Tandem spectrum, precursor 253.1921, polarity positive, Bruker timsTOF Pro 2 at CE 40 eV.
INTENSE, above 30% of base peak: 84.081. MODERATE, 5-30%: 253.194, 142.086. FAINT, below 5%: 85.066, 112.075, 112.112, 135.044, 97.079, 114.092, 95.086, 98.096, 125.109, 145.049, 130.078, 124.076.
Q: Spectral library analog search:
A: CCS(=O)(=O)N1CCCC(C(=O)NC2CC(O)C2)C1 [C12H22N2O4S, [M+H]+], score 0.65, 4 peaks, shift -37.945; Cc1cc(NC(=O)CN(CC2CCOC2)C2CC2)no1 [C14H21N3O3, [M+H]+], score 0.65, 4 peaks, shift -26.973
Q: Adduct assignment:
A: [M+H-H2O]+
Q: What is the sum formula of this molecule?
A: C14H26N2O3
Q: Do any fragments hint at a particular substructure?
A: 84.081 = tetrahydropyridinium (piperidine type)
Q: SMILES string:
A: CC(C)(C)C(=O)NCC(=O)N1CCCCC1CCO
